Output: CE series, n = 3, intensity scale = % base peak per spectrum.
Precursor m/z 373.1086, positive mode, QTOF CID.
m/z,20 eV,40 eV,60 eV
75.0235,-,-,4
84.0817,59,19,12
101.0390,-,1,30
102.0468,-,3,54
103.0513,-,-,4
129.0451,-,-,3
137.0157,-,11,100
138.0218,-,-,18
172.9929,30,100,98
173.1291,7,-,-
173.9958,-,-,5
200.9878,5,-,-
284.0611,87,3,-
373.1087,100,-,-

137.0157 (C8H6Cl+) becomes the base peak at high energy, while 373.1087 (C17H23Cl2N2O3+) holds that role at low energy.
{"adduct": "[M+H]+", "fragments": "284.0611 C14H16Cl2NO+, 172.9929 C8H7Cl2+, 137.0157 C8H6Cl+, 102.0468 C8H6+, 101.0390 C8H5+, 84.0817 C5H10N+", "formula": "C17H22Cl2N2O3", "smiles": "CC(C(=O)N1CCC(N(C)CC(=O)O)CC1)c1c(Cl)cccc1Cl"}
